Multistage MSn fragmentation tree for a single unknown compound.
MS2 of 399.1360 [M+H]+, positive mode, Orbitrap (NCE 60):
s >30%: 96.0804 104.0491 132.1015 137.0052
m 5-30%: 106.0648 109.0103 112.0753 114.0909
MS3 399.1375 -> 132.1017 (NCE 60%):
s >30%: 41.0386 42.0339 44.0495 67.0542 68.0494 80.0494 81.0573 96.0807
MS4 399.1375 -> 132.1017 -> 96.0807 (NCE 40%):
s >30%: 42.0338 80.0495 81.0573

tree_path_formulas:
C21H23N2O4S+ -(C15H9NO2S)-> C6H14NO2+ -(H4O2)-> C6H10N+
{"formula": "C21H22N2O4S", "smiles": "O=C(C(c1ccccc1)n1sc2ccccc2c1=O)N1CC(CO)C(CO)C1"}
